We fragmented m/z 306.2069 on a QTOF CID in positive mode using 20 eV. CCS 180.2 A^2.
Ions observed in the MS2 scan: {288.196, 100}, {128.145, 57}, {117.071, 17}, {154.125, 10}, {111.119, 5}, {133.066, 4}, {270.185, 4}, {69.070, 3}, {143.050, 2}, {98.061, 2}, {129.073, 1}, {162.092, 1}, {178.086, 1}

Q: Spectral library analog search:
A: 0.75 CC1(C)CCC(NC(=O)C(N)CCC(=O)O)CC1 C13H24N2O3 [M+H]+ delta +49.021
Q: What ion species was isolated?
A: [M+H]+
Q: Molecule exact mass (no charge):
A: 305.1991
Q: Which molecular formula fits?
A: C18H27NO3
Q: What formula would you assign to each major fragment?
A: 288.196 C18H26NO2+; 270.185 C18H24NO+; 154.125 C9H16NO+; 133.066 C9H9O+; 128.145 C8H18N+; 117.071 C9H9+; 111.119 C8H15+
Q: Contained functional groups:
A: amide; alcohol; benzene ring
Q: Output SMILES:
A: CC(C)CCC(C)(O)CNC(=O)C1(O)Cc2ccccc2C1
